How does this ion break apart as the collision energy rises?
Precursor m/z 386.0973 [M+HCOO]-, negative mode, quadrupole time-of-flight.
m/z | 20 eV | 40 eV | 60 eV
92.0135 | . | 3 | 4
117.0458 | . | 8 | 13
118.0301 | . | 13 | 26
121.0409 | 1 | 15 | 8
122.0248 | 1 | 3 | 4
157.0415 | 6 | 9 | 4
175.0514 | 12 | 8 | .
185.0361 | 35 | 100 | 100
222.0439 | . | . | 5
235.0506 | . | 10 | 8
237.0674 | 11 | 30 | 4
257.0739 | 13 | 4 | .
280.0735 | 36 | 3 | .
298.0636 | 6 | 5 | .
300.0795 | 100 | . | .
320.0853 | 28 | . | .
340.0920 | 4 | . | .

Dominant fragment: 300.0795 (C15H11FN3O3-) at low energy, 185.0361 (C10H5N2O2-) at high energy.
- MolecularFormula: C15H14F3N3O3
- SMILES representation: N#Cc1ccccc1OCC(=O)N1CC(C(N)=O)C(C(F)(F)F)C1
